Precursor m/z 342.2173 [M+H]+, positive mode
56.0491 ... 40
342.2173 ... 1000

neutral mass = 341.2103
formula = C20H27N3O2
fragments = 56.0491 C3H6N+
smiles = c1ccc2c(c1)nc(C(C)(C)C)n2C1CN(C(=O)C2CCCCO2)C1
instrument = Orbitrap ID-X
collision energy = NCE 20
